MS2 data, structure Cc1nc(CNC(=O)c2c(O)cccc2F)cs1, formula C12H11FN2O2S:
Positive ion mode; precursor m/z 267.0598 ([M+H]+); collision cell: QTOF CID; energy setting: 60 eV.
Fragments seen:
{<70.9953, 41> <83.0296, 90> [C5H4F+] <111.0245, 19> [C6H4FO+] <112.0225, 49> <139.0197, 100> [C7H4FO2+]}
